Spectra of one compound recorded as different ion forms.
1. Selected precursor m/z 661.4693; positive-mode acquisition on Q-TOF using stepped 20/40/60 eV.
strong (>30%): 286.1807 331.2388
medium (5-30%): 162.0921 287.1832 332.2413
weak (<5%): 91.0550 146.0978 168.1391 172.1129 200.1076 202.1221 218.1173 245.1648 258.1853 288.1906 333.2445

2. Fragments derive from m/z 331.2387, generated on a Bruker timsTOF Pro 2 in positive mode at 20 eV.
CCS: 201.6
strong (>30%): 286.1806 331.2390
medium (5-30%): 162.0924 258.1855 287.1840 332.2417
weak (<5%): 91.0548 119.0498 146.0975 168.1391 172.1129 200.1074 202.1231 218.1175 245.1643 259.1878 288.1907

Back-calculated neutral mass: 330.2310 from 661.4693 as [2M+H]+, 330.2314 from 331.2387 as [M+H]+.
1. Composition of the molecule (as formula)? C20H30N2O2
2. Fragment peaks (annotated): from the [M+H]+ precursor, 286.1806 C18H24NO2+; 258.1855 C17H24NO+; 172.1129 C12H14N+; 162.0924 C10H12NO+
3. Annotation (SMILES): C1CCCC1OC1CCN(C(=O)c2ccc(CN(C)C)cc2)CC1
4. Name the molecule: ({4-[4-(cyclopentyloxy)piperidine-1-carbonyl]phenyl}methyl)dimethylamine
